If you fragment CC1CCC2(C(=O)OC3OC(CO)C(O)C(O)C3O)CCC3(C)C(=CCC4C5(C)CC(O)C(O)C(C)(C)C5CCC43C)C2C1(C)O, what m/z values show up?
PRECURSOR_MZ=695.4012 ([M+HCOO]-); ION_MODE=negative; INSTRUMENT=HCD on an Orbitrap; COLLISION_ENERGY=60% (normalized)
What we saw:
mz,Abundance,assignment
44.998,26,CHO2-
58.006,29,C2H2O2-
59.014,40,C2H3O2-
71.050,31,C4H7O-
393.314,31,C28H41O-
423.325,36,C29H43O2-
427.321,29,C28H43O3-
437.306,25,C29H41O3-
467.316,29,C30H43O4-
469.331,100,C30H45O4-
487.342,73,C30H47O5-
